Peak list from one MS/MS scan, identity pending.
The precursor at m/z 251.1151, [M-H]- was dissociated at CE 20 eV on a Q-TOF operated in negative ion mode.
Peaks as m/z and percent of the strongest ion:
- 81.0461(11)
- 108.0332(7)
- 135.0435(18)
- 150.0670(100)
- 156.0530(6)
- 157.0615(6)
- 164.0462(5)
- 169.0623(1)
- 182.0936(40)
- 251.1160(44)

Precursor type [M-H]-; M(neutral) = 251.1151 + 1.0073 = 252.1224 Da.
For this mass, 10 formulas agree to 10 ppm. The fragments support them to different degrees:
C11H16N4O3 +0.5 ppm, 100%
C9H18F2N4S +1.4 ppm, 36%
C6H17ClN8O +3.9 ppm, 40%
C9H13FN8 -9.3 ppm, 70%
The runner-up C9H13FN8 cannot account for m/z 182.0936, which C11H16N4O3 explains as C8H12N3O2-.
The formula C11H16N4O3 best accounts for the observed fragments, at +0.5 ppm and RDBE 6.
Subformula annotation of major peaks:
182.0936 C8H12N3O2-, loss of C3H3NO
156.0530 C6H8N2O3-, loss of C5H7N2
150.0670 C7H8N3O-, loss of C4H7NO2
108.0332 C5H4N2O-, loss of C6H11N2O2
81.0461 C4H5N2-, loss of C7H10N2O3
Candidate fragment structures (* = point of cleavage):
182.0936 *CN(CC(*)=O)C(=O)c1cc(C)n[nH]1
156.0530 *OCCN1CN(C(*)=O)CC1=O
150.0670 *CN(C*)C(=O)c1cc(C)n[nH]1
108.0332 *C(=O)c1cc(C)n[nH]1
Our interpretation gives 3-(2-methoxyethyl)-1-(3-methyl-1H-pyrazole-5-carbonyl)imidazolidin-4-one (C11H16N4O3): COCCN1CN(C(=O)c2cc(C)n[nH]2)CC1=O
